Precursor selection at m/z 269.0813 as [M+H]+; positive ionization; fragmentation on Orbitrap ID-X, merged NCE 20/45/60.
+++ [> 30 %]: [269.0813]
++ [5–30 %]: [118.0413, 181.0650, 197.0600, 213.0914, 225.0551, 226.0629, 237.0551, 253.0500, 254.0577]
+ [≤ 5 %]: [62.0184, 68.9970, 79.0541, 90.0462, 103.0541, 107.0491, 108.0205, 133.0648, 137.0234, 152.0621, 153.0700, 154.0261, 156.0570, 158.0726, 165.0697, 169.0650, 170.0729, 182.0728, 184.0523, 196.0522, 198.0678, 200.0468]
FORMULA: C16H12O4
NAME: formononetin
SMILES: COc1ccc(-c2coc3cc(O)ccc3c2=O)cc1
